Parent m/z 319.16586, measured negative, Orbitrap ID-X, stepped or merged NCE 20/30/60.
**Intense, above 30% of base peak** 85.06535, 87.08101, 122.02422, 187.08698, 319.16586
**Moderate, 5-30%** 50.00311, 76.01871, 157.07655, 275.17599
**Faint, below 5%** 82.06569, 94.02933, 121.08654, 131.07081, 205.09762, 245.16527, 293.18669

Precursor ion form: [M-H]-. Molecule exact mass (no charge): 320.1736. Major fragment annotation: 187.08698 C11H11N2O-, 122.02422 C6H4NO2-, 87.08101 C5H11O-. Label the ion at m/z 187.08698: C11H11N2O-. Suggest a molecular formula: C17H24N2O4. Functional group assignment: carboxylic acid, amide, pyridine, piperidine. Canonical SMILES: CC(C)CCOC1CCN(C(=O)c2ccc(C(=O)O)cn2)CC1.
